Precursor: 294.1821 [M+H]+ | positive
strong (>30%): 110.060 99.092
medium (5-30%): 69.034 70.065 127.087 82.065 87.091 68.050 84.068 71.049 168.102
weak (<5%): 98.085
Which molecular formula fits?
C15H23N3O3
Assign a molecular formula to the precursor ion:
C15H24N3O3+
Substructure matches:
amide, tertiary amine, piperazine
Structure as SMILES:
Cc1nc(CN2CCN(C(=O)C3CCOC3)CC2)oc1C
What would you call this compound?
1-[(4,5-dimethyl-1,3-oxazol-2-yl)methyl]-4-(oxolane-3-carbonyl)piperazine
Instrument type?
Bruker timsTOF Pro 2
Which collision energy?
60 eV
CCS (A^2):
162.6
